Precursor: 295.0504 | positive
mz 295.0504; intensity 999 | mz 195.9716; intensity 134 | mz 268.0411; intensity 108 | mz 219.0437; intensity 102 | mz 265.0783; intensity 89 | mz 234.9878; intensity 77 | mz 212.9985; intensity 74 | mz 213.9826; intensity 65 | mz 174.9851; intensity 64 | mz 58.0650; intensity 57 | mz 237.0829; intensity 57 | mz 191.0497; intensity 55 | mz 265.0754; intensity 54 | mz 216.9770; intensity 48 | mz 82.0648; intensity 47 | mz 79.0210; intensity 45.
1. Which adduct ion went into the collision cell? [M+H]+
2. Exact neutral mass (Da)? 294.0439
3. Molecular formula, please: C13H12Cl2N4
4. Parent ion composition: C13H13Cl2N4+
5. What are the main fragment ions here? 219.0437 C10H8ClN4+; 58.0650 C3H8N+
6. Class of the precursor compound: Diazines / Pyrimidines and pyrimidine derivatives
7. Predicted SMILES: Nc1nc(NC2CC2)cc(-c2cccc(Cl)c2Cl)n1
8. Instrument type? Orbitrap ID-X
9. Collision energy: stepped or merged NCE 20/45/60
